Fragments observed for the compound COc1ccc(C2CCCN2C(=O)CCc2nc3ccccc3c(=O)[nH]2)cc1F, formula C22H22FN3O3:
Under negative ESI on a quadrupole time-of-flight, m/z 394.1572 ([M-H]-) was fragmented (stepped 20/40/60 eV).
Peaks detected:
strong (>30%): 171.0564 199.0515 394.1577
medium (5-30%): 178.0676
weak (<5%): 144.0330 150.0422
